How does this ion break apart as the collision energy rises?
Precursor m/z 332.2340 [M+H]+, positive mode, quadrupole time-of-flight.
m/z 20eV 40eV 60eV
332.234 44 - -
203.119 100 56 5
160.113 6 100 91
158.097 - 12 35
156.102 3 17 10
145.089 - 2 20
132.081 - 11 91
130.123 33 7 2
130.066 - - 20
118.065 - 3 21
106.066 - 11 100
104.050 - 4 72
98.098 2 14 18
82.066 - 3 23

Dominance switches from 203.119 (C12H15N2O+) to 106.066 (C7H8N+) across the collision energy range.
{"formula": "C19H29N3O2", "smiles": "COC1CN(C(=O)NC2CCN(c3ccccc3)CC2)CCC1C"}
